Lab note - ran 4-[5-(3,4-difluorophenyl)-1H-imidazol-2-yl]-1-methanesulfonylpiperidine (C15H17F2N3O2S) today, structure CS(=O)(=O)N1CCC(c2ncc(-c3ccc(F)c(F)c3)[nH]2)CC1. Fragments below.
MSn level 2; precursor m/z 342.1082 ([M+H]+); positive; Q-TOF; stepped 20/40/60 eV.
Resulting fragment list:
strong (>30%): 207.074 [C11H9F2N2+] 342.109 [C15H18F2N3O2S+]
medium (5-30%): 127.036 154.047 181.058 [C9H7F2N2+] 194.066 220.081
weak (<5%): 82.065 [C5H8N+] 83.073 [C5H9N+] 219.073 [C12H9F2N2+] 221.088 [C12H11F2N2+] 235.093
